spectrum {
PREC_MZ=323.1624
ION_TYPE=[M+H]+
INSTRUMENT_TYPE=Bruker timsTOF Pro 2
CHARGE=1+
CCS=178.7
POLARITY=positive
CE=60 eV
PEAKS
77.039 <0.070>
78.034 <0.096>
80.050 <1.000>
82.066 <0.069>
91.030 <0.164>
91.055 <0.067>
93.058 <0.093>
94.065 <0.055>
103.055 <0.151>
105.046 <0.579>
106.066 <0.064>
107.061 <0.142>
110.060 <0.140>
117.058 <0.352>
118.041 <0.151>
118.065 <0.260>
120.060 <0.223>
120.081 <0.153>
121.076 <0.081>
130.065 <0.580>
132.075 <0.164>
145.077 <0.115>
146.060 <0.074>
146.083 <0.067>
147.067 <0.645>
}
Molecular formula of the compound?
C17H18N6O
functional_groups:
lactam, aniline nitrogen, nitrile, pyridine, pyrimidine
Structure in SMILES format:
Cc1cc(C#N)nc(NCC2CC(=O)N(C)C2c2ccncc2)n1
